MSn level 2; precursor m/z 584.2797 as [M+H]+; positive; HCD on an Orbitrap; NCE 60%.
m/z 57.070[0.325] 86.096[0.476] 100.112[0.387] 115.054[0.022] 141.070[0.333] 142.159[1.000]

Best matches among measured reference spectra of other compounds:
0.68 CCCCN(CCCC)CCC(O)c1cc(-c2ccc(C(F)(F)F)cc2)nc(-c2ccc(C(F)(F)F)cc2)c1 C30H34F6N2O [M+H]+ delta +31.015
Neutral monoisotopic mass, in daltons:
583.2732
Formulas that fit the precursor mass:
C33H43Cl2N3O2 (-1.4 ppm), C32H39F6NS (+2.9 ppm), C29H44ClFN3O4P (-3.0 ppm); 197 CHNOPSFCl formulas within 5 ppm
Molecular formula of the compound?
C33H43Cl2N3O2
Write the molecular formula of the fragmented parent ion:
C33H44Cl2N3O2+
What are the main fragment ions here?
142.159 C9H20N+, 100.112 C6H14N+, 86.096 C5H12N+
What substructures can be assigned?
amide; tertiary amine; benzene ring; piperazine; aryl chloride
Assigned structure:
CC(C)CN(CC(=O)N1CCN(CC(OCc2ccc3ccccc3c2)c2ccc(Cl)cc2Cl)CC1)CC(C)C
